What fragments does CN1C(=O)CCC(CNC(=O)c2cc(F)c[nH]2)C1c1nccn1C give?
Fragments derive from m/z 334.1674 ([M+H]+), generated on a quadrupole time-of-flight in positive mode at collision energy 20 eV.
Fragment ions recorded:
334.1683 100
194.1294 42
206.1290 18
303.1253 16
223.1556 11
124.0759 7
249.1351 4
83.0608 4
CCS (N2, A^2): 178.1
